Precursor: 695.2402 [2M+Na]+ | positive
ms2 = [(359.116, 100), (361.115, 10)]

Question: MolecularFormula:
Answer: C15H20N4O3S
Question: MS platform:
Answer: Bruker timsTOF Pro 2
Question: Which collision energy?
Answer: 20 eV
Question: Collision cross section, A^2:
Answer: 248.3
